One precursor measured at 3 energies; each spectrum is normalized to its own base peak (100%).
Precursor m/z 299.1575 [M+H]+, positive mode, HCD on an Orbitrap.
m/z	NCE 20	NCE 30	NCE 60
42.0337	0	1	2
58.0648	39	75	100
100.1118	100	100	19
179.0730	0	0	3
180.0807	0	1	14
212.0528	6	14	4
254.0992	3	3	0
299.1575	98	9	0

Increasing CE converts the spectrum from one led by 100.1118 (C6H14N+) to one led by 58.0648 (C3H8N+).
FRAGMENTS	212.0528 C13H10NS+, 180.0807 C13H10N+, 100.1118 C6H14N+, 58.0648 C3H8N+
FORMULA	C18H22N2S
CLASS	Organoheterocyclic compounds > Benzothiazines > Phenothiazines
SMILES	CC(CN(C)C)CN1c2ccccc2Sc2ccccc21
NAME	trimeprazine
